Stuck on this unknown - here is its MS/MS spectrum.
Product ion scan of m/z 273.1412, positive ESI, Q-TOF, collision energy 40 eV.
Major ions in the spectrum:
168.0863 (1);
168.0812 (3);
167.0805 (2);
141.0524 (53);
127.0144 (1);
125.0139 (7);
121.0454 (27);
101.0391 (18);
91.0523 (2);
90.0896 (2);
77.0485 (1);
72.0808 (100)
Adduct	[M+H]+
Formula	C13H18F2N2O2
Smiles	CC(C)(O)CNC(=O)NCCc1cc(F)ccc1F
